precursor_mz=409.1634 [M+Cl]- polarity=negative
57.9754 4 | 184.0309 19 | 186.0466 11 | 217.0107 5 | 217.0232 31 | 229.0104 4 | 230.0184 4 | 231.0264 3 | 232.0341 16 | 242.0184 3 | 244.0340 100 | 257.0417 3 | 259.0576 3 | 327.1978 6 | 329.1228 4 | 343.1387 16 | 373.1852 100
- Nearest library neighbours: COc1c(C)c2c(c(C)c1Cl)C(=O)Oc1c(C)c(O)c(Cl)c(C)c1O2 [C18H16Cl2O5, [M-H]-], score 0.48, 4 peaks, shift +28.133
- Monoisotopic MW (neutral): 374.1940
- Suggest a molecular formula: C20H27FN4S
- Looking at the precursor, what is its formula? C20H27ClFN4S-
- Translate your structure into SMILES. CCN(CC)CCCC(C)Nc1c(C#N)c(SC)nc2ccc(F)cc12
- Which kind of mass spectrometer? Orbitrap ID-X, MSn scans merged into one pseudo-MS2
- CE: stepped or merged NCE 15/20/40/60
